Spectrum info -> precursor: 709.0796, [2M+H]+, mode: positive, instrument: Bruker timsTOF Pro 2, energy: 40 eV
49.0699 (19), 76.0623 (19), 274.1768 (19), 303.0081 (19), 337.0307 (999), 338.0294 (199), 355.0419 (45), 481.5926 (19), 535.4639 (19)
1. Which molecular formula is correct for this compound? C14H14N2O5S2
2. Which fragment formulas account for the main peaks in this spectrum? 355.0419 C14H15N2O5S2+
3. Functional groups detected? carboxylic acid, amide, aniline nitrogen, sulfonamide, benzene ring, thiophene
4. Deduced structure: CC(=O)Nc1ccc(NS(=O)(=O)c2cc(C)c(C(=O)O)s2)cc1
5. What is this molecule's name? 5-[(4-acetamidophenyl)sulfamoyl]-3-methylthiophene-2-carboxylic acid
